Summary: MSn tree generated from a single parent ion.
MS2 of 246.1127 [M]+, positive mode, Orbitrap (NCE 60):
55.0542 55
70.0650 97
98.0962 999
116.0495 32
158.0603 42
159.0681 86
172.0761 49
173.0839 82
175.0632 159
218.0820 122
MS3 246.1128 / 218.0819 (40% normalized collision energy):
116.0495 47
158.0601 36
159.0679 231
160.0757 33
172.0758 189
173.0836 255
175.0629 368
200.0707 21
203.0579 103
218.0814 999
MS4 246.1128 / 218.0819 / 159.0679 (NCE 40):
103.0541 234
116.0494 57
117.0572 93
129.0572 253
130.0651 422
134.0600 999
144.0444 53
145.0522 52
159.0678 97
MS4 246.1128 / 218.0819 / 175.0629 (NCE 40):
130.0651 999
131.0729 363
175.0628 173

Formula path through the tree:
C14H16NO3+, minus C2H4 gives C12H12NO3+, minus C2H3O2 gives C10H9NO+
C14H16NO3+, minus C2H4 gives C12H12NO3+, minus C2H3O gives C10H9NO2+
{"formula": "C14H16NO3+", "class": "Carboxylic acids and derivatives / Amino acids, peptides, and analogues", "smiles": "CCOC(=O)C[n+]1cccc2cc(OC)ccc21"}
